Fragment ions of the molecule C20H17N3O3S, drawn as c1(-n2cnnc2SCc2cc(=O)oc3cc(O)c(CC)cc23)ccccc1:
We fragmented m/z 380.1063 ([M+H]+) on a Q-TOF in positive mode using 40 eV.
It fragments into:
146.071:100[C8H8N3+] 151.021:7 158.071:5 175.076:12[C11H11O2+] 176.028:30[C8H6N3S+] 176.033:4 177.034:26 178.044:17[C8H8N3S+] 179.052:5[C10H11OS+] 193.031:5[C10H9O2S+] 203.071:6[C12H11O3+] 204.073:4 204.079:8 206.003:81 207.048:27[C11H11O2S+] 235.044:28[C12H11O3S+]
CCS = 185.9
